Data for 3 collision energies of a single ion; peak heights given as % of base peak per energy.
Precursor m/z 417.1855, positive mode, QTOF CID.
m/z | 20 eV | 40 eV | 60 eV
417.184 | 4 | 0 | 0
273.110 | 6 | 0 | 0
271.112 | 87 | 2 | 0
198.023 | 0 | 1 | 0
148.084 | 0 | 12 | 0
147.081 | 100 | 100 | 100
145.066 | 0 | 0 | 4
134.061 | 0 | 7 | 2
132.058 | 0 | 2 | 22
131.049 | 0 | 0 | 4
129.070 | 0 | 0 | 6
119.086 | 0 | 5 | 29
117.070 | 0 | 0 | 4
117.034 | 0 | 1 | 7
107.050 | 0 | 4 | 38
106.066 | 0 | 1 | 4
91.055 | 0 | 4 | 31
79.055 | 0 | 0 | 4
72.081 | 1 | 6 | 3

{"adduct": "[M+H]+", "fragments": "147.081 C10H11O+; 132.058 C9H8O+; 119.086 C9H11+; 107.050 C7H7O+; 91.055 C7H7+", "formula": "C22H28N2O4S", "name": "3-(diethylsulfamoyl)-N-(5-hydroxy-1,2,3,4-tetrahydronaphthalen-1-yl)-4-methylbenzamide", "smiles": "CCN(CC)S(=O)(=O)c1cc(C(=O)NC2CCCc3c(O)cccc32)ccc1C"}
